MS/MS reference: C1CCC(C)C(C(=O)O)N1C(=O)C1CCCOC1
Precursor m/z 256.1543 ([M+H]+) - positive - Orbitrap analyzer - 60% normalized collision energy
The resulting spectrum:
#1 41.0385 ... 4 C3H5+
#2 43.0177 ... 10 C2H3O+
#3 57.0697 ... 16 C4H9+
#4 67.0539 ... 22 C5H7+
#5 70.0648 ... 5 C4H8N+
#6 85.0645 ... 7 C5H9O+
#7 98.0961 ... 100 C6H12N+
#8 144.1017 ... 6 C7H14NO2+
